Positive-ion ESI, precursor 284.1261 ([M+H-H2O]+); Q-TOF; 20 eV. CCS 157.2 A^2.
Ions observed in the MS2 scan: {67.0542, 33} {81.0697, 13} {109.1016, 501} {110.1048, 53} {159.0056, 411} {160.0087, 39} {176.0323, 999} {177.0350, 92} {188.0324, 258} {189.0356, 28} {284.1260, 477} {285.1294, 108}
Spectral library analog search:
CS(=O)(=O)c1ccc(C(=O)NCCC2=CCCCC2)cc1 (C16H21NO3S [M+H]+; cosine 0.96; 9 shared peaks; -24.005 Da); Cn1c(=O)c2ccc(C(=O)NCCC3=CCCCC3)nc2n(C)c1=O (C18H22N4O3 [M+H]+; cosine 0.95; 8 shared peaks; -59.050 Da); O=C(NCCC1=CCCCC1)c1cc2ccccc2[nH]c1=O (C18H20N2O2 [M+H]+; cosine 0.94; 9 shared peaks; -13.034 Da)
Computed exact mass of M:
301.1290
Top-ranked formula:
C15H18F3NO2
Assign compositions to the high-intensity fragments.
188.0324 C8H5F3NO+, 176.0323 C7H5F3NO+, 159.0056 C7H2F3O+, 109.1016 C8H13+, 67.0542 C5H7+
Top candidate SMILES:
CC1(CNC(=O)c2c(F)cc(F)cc2F)CCCCC1O
